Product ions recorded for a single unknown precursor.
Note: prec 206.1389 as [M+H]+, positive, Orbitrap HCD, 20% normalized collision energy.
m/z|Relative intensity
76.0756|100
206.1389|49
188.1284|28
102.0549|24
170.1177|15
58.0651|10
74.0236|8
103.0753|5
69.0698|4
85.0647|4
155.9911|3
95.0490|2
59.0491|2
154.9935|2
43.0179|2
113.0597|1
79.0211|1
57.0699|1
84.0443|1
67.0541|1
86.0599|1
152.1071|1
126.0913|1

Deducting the [M+H]+ adduct from the precursor gives 206.1389 - 1.0073 = 205.1316 Da.
Searching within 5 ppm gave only C9H19NO4 (+1.1 ppm, RDBE 1), so the assignment is unambiguous.
Fragment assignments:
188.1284 C9H18NO3+, loss of water (H2O)
170.1177 C9H16NO2+, loss of two waters (H4O2)
102.0549 C4H8NO2+, loss of C5H12O2
76.0756 C3H10NO+, loss of C6H10O3
58.0651 C3H8N+, loss of C6H12O4
Note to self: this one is C(CO)CNC(=O)C(O)C(C)(C)CO, C9H19NO4.
Assign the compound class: Fatty amides
